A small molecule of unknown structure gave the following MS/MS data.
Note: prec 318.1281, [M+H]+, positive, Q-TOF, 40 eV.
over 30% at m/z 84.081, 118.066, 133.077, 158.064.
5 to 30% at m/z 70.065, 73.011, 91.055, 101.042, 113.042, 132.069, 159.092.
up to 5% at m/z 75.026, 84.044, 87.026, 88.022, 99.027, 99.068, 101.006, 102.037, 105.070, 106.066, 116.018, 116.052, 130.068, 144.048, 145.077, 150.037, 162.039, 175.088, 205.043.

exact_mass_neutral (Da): 317.1198. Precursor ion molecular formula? C16H20N3O2S+. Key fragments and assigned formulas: 158.064 C7H12NOS+; 145.077 C9H9N2+; 133.077 C8H9N2+; 132.069 C8H8N2+; 91.055 C7H7+; 84.081 C5H10N+; 73.011 C3H5S+; 70.065 C4H8N+. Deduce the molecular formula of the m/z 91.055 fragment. C7H7+. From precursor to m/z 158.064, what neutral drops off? C9H8N2O. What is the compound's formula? C16H19N3O2S. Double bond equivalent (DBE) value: 9. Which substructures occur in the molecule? amide; thioether; benzene ring. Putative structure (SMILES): C(SC(C)C(=O)NCC=C)c1nc(-c2ccc(C)cc2)no1.
